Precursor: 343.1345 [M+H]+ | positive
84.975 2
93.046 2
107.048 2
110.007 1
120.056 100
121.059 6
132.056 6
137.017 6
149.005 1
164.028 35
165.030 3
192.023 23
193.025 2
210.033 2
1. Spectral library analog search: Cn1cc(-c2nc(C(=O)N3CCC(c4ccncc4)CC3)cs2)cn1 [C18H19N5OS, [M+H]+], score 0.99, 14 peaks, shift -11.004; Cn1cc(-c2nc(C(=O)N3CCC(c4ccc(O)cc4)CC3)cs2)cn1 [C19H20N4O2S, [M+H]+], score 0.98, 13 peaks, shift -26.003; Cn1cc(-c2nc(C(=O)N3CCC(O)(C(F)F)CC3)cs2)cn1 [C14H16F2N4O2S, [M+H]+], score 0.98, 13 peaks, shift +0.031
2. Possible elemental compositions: C14H25Cl2FN2O2 (-1.4 ppm), C16H18N6OS (+2.8 ppm), C18H24F2S2 (-4.5 ppm), C18H16F2N4O (-5.8 ppm), C16H15FN6O2 (+9.3 ppm); 73 CHNOPSFCl formulas within 10 ppm
3. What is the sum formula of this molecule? C16H18N6OS
4. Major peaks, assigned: 192.023 C8H6N3OS+; 164.028 C7H6N3S+; 137.017 C6H5N2S+; 132.056 C7H6N3+; 120.056 C6H6N3+
5. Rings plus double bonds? 11
6. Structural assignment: Cn1cc(-c2nc(C(=O)N3CCC(c4ncc[nH]4)CC3)cs2)cn1
7. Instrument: Bruker timsTOF Pro 2
8. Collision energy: 60 eV
9. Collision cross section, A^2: 179.4
